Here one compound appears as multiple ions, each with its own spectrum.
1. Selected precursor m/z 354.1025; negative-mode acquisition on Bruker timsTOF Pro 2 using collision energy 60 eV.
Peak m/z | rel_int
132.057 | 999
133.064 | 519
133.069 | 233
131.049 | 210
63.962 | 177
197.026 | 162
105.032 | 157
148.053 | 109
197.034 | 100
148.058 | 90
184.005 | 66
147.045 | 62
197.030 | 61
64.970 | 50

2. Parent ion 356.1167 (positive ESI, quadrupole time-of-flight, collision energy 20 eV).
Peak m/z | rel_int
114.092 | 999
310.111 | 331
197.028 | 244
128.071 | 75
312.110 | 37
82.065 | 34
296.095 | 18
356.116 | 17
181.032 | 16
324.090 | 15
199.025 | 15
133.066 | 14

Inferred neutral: 355.1098 from 354.1025 as [M-H]-, 355.1094 from 356.1167 as [M+H]+
Question: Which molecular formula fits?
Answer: C16H21NO6S
Question: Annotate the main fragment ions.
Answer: from the [M+H]+ precursor, 310.111 C15H20NO4S+, 197.028 C9H9O3S+, 128.071 C6H10NO2+, 114.092 C6H12NO+, 82.065 C5H8N+
Question: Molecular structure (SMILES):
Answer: COCC1(C(=O)O)CCCN1S(=O)(=O)c1ccc2c(c1)CCCO2
